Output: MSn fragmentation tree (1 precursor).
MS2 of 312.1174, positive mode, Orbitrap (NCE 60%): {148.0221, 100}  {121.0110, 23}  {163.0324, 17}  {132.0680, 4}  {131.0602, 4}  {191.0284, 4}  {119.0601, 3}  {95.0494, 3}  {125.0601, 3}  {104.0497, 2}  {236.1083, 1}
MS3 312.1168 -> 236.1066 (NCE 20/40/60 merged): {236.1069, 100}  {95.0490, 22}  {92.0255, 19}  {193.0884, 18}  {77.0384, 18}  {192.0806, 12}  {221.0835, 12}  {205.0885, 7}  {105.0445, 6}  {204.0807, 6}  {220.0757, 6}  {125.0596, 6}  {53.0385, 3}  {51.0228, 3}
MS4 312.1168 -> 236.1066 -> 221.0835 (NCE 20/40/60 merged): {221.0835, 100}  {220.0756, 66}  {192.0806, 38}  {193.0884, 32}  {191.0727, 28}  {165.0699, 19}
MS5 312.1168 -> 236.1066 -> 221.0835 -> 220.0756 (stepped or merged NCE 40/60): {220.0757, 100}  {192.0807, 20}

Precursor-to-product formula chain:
C17H18N3OS+ -(CH4N2S)-> C16H14NO+ -(CH3)-> C15H11NO+ -(H)-> C15H10NO+
{"adduct": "[M+H]+", "formula": "C17H17N3OS", "smiles": "COc1cccc(C2=NN(C(N)=S)C(c3ccccc3)C2)c1"}
